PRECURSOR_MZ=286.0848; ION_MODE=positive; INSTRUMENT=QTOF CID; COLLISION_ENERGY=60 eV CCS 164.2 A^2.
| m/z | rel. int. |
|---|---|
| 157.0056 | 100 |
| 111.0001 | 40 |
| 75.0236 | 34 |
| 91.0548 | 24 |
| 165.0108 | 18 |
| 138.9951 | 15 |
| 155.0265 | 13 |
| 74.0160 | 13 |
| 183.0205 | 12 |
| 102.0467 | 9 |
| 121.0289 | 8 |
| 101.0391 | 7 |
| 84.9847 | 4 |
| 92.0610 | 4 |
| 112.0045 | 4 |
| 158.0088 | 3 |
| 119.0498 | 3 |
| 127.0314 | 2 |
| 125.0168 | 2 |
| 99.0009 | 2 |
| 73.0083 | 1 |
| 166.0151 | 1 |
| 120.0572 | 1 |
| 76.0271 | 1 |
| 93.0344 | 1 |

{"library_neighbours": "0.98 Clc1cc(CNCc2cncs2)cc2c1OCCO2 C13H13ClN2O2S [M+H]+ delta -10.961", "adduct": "[M+H]+", "neutral_mass": "285.0768", "formula": "C13H16ClNO4", "fragments": "157.0056 C7H6ClO2+, 111.0001 C6H4Cl+, 75.0236 C6H3+", "smiles": "C(=O)(O)C(C)N(C)Cc1cc(Cl)c2c(c1)OCCO2"}
